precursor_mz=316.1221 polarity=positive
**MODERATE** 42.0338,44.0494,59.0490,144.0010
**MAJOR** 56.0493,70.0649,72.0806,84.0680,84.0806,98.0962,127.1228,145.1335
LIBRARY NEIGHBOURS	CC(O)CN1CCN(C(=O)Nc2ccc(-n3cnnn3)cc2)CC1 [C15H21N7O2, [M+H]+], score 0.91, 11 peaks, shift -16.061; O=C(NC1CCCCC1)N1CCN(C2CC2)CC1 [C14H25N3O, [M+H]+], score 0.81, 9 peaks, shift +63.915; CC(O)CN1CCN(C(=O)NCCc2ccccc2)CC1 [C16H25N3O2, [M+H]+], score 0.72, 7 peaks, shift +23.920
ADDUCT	[M+H]+
CANDIDATE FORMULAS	C14H19ClFN3O2 (-0.5 ppm), C12H15F2N5O3 (+1.7 ppm), C9H20Cl2FN7 (+2.2 ppm), C14H21NO5S (+2.5 ppm), C11H20ClF2N3O3 (-4.1 ppm); 18 CHNOPSFCl formulas within 5 ppm
FORMULA	C14H19ClFN3O2
SMILES	CC(O)CN1CCN(C(=O)Nc2cc(F)cc(Cl)c2)CC1
INSTRUMENT	Orbitrap ID-X
COLLISION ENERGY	60% (normalized)
